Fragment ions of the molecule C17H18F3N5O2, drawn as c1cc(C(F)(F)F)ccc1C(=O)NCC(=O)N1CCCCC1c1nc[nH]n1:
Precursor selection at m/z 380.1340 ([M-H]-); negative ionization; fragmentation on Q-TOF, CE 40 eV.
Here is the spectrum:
strong (>30%): 151.0991 228.0278 184.0384 245.0543
medium (5-30%): 145.0272 202.0488 99.0202 134.0724
weak (<5%): 380.1332 200.0329 227.0446 177.0785
CCS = 185.6
